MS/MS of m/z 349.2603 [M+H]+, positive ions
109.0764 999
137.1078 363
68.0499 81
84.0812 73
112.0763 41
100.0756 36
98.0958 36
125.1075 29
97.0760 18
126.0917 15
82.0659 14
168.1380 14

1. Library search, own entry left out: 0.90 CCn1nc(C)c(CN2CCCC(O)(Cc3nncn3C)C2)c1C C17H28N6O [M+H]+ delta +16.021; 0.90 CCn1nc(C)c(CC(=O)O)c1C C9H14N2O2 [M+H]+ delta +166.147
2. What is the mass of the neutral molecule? 348.2525
3. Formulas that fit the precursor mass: C19H32N4O2 (+1.4 ppm), C18H37ClN2O2 (-3.8 ppm), C14H30F2N8 (-9.0 ppm), C15H28N10 (+9.1 ppm); 14 CHNOPSFCl formulas within 10 ppm
4. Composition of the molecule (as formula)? C19H32N4O2
5. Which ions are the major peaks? 137.1078 C8H13N2+, 109.0764 C6H9N2+, 68.0499 C4H6N+
6. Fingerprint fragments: 84.0812 = tetrahydropyridinium (piperidine type)
7. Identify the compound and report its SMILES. CCn1nc(C)c(CNC(=O)C(CC(C)C)N2CCCCC2=O)c1C
8. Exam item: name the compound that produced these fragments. N-[(1-ethyl-3,5-dimethyl-1H-pyrazol-4-yl)methyl]-4-methyl-2-(2-oxopiperidin-1-yl)pentanamide
9. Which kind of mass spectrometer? Bruker timsTOF Pro 2
10. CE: 60 eV
11. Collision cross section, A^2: 186.8
